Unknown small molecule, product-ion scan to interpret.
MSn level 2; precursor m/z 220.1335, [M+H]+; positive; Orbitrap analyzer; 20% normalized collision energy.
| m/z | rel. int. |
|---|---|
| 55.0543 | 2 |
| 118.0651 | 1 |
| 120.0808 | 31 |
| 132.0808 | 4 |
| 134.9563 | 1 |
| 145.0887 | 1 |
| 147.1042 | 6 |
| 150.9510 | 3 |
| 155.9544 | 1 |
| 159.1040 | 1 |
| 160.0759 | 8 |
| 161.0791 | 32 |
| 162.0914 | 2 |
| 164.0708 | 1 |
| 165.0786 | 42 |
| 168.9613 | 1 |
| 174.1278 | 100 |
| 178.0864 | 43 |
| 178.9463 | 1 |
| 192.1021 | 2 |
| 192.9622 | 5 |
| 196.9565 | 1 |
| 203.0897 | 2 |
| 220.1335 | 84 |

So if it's [M+H]+, the molecule itself is 220.1335 - 1.0073 = 219.1262 Da.
The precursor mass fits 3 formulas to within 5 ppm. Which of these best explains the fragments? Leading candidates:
C13H17NO2 +1.3 ppm, 83%
C6H17N7S -1.8 ppm, 1%
C10H18FNO3 -3.9 ppm, 1%
Annotation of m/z 174.1278 as C12H16N+ requires C13H17NO2; C6H17N7S cannot supply it.
Fragment-based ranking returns C13H17NO2; error = +1.3 ppm, RDBE = 6.
Observed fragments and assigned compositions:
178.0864 C10H12NO2+, loss of C3H6
174.1278 C12H16N+, loss of formic acid (or H2O + CO) (CH2O2)
165.0786 C9H11NO2+, loss of C4H7
160.0759 C10H10NO+, loss of C3H8O
120.0808 C8H10N+, loss of C5H8O2
Observed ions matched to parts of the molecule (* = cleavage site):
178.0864 *CNc1ccc(C(C)C(=O)O)cc1
174.1278 *C(C)c1ccc(NCC(=C)C)cc1
165.0786 *Nc1ccc(C(C)C(=O)O)cc1
160.0759 *CNc1ccc(C(C)C(*)=O)cc1
Identity: alminoprofen, C13H17NO2, structure OC(=O)C(C)c1ccc(NCC(=C)C)cc1.
